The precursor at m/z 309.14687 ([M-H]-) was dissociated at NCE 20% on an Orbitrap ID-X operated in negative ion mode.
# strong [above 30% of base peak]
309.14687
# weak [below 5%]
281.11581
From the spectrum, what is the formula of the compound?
C16H18N6O
Q: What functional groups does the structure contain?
pyridine; imidazole; pyrimidine
Candidate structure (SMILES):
CCOc1ccc(CNc2cc(-n3ccnc3C)ncn2)cn1
